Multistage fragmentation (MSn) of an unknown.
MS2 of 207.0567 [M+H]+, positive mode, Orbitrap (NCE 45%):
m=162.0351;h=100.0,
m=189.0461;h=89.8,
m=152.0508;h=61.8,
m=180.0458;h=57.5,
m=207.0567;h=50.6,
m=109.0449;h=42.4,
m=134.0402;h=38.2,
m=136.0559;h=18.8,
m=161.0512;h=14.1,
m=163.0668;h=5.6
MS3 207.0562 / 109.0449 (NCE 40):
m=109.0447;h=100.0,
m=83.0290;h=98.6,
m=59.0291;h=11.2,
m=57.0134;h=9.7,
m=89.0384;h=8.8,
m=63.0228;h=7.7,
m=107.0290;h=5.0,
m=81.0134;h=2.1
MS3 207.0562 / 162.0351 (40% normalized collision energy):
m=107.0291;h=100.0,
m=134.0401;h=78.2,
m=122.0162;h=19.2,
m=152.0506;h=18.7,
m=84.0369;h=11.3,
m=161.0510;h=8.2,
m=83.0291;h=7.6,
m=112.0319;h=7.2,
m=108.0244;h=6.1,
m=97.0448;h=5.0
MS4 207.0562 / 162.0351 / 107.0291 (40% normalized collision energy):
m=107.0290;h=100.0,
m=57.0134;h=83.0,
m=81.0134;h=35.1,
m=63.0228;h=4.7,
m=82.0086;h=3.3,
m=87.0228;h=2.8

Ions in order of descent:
C10H8FN2O2+, minus CH3NO gives C9H5FNO+, minus C2HNO gives C7H4F+
Q: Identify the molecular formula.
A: C10H7FN2O2
Q: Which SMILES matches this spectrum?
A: O=C(O)c1cc(F)ccc1-n1ccnc1
